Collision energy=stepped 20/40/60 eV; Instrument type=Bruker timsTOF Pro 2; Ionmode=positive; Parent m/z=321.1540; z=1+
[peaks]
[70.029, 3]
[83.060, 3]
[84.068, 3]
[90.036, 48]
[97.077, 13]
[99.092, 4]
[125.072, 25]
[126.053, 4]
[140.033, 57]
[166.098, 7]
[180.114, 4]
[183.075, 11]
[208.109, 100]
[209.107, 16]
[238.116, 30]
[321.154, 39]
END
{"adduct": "[M+H]+", "formula": "C13H19F3N4O2", "groups": "tertiary amine; urea; piperazine; trifluoromethyl", "smiles": "Cc1cc(CN2CCN(C(=O)N(C)CC(F)(F)F)CC2)no1", "name": "N-methyl-4-[(5-methyl-1,2-oxazol-3-yl)methyl]-N-(2,2,2-trifluoroethyl)piperazine-1-carboxamide"}
